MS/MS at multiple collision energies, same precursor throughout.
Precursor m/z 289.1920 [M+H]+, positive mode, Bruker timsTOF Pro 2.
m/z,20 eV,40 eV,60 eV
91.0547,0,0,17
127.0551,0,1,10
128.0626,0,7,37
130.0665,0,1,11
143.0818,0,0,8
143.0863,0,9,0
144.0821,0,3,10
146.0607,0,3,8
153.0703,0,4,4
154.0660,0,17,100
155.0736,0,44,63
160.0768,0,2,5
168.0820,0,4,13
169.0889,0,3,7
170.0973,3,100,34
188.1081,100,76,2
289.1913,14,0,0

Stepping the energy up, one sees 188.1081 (C12H14NO+) lose its lead to 154.0660 (C11H8N+).
1. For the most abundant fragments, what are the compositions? 188.1081 C12H14NO+, 170.0973 C12H12N+, 168.0820 C12H10N+, 155.0736 C11H9N+, 154.0660 C11H8N+, 130.0665 C9H8N+, 128.0626 C10H8+, 91.0547 C7H7+
2. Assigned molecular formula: C17H24N2O2
3. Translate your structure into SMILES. CCOC1CN(C(=O)c2cc(C)ccc2N2CCCC2)C1
